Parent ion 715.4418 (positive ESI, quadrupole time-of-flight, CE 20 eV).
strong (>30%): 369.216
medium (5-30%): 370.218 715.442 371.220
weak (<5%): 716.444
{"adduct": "[2M+Na]+", "formula": "C20H30N2O3", "fragments": "369.216 C20H30N2NaO3+"}
